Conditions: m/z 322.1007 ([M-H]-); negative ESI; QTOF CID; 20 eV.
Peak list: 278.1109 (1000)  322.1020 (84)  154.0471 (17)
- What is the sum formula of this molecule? C15H15F2N3O3
- Can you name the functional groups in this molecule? carboxylic acid; tertiary amine; aniline nitrogen; benzene ring; piperazine; aryl fluoride
- Write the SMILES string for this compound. O=C(O)c1coc(CN2CCN(c3cc(F)ccc3F)CC2)n1
